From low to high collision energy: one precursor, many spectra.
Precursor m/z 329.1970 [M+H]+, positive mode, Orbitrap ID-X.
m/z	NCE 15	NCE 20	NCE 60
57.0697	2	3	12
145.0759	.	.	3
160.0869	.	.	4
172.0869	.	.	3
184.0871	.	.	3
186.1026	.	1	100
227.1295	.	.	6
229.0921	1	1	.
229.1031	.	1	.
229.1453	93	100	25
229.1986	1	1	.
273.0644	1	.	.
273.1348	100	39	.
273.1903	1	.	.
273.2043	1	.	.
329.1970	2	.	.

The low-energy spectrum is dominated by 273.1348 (C14H17N4O2+), the high-energy spectrum by 186.1026 (C11H12N3+).
Formula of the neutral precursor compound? C18H24N4O2. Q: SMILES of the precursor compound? CC(C)(C)OC(=O)N1CCN(c2cc(-c3ccccc3)[nH]n2)CC1.
